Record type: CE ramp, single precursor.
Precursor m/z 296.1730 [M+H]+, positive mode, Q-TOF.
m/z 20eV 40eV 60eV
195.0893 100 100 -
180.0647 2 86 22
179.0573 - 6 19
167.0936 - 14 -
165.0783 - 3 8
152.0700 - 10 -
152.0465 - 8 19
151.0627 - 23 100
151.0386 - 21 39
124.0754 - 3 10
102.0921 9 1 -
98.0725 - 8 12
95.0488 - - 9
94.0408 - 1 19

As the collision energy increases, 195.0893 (C8H11N4O2+) gives way to 151.0627 (C6H7N4O+) as the dominant ion.
1. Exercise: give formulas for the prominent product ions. 195.0893 C8H11N4O2+, 179.0573 C7H7N4O2+, 167.0936 C7H11N4O+, 152.0465 C6H6N3O2+, 151.0627 C6H7N4O+, 98.0725 C4H8N3+, 94.0408 C4H4N3+
2. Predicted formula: C13H21N5O3
3. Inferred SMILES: CCC1(O)CN(C(=O)Nc2c(OC)ncnc2N(C)C)C1
4. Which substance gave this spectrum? N-[4-(dimethylamino)-6-methoxypyrimidin-5-yl]-3-ethyl-3-hydroxyazetidine-1-carboxamide
